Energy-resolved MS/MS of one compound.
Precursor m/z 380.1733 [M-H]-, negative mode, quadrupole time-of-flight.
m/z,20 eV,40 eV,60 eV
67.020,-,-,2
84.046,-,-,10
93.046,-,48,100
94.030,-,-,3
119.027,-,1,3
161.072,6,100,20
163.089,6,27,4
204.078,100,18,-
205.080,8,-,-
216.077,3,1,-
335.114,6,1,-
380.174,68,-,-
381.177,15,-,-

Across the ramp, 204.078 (C10H10N3O2-) is the base peak at the low end and 93.046 (C5H5N2-) at the high end.
1. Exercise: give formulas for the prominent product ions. 204.078 C10H10N3O2-; 163.089 C9H11N2O-; 161.072 C9H9N2O-; 93.046 C5H5N2-
2. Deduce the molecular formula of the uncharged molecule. C20H23N5O3
3. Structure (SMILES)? CN(C)C(=O)Nc1ccc(CNC(=O)c2ccnc(NC(=O)C3CC3)c2)cc1
